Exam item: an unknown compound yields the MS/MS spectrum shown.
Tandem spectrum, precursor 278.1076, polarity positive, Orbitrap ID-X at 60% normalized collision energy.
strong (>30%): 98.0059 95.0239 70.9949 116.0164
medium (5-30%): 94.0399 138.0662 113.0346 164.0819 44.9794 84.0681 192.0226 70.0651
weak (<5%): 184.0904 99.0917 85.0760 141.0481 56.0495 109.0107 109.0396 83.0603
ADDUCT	[M+H]+
FORMULA	C12H15N5OS
SMILES	O=C(c1ccn[nH]1)N1CCN(Cc2cscn2)CC1
